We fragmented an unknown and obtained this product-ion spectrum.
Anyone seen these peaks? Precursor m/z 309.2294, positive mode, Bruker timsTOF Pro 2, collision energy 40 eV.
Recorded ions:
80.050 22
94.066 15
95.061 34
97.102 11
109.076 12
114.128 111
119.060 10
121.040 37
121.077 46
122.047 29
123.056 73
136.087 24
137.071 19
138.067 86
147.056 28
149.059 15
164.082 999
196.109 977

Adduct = [M+H]+
Neutral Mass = 308.2212
Precursor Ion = C16H29N4O2+
Fragments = 196.109 C9H14N3O2+; 164.082 C8H10N3O+; 114.128 C7H16N+
Formula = C16H28N4O2
Rdbe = 5
Groups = methoxy, urea, piperidine, pyrazole
Smiles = COCCn1nc(C)c(NC(=O)N2CC(C)CC(C)C2)c1C
